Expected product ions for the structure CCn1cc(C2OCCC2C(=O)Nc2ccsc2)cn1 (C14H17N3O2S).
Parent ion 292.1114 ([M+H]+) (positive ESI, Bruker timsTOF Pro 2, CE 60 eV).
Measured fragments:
strong (>30%): 98.007
medium (5-30%): 67.042 69.045 70.995 77.039 80.050 81.045 82.029 94.066 100.022 107.061 109.077 119.061 121.077 126.002
weak (<5%): 92.050 95.061 97.076 110.006 135.092
CCS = 173.6
